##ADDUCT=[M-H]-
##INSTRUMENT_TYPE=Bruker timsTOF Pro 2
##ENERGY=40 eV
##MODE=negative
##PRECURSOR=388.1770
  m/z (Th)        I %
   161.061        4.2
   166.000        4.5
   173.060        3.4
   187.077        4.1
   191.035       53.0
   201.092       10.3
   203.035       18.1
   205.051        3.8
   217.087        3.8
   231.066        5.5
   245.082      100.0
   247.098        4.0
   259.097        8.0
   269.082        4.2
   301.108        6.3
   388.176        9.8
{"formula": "C21H27NO6", "smiles": "COc1c(C)c2c(c(O)c1CC=C(C)CCC(=O)N1CC(C)(O)C1)C(=O)OC2"}
